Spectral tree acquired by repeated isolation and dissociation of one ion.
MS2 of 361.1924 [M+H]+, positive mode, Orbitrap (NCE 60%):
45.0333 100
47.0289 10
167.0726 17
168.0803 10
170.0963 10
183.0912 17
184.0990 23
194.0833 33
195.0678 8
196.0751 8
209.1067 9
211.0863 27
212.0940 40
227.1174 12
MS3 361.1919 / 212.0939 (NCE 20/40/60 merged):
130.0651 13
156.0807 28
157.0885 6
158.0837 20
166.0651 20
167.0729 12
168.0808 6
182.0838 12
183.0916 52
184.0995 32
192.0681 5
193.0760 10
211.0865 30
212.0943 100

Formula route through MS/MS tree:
C20H26FN2O3+, minus C7H14FO2 gives C13H12N2O+
What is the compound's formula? C20H25FN2O3. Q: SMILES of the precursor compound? CNc1ccc(C=Cc2ccc(OCCOCCOCCF)nc2)cc1. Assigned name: Flobetapir.
